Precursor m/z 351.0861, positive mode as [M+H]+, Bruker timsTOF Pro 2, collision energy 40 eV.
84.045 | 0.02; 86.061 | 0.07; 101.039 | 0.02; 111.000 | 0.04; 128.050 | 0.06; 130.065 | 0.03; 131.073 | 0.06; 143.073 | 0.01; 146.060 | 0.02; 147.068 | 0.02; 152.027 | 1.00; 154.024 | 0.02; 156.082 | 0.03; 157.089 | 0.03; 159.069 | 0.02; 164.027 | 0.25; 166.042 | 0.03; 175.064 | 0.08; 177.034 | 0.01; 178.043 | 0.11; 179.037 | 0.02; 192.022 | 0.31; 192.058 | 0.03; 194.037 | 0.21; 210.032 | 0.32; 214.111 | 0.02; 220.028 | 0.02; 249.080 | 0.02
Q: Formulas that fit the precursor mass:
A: C15H15ClN4O4 (+1.8 ppm), C14H23O4PS2 (+3.7 ppm), C14H10N10S (-6.4 ppm); 122 CHNOPSFCl formulas within 10 ppm
Q: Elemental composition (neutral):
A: C15H15ClN4O4
Q: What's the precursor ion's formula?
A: C15H16ClN4O4+
Q: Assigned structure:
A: Cc1c(C(=O)N2CCOCC2C(=O)O)nnn1-c1ccccc1Cl
Q: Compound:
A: 4-[1-(2-chlorophenyl)-5-methyl-1H-1,2,3-triazole-4-carbonyl]morpholine-3-carboxylic acid
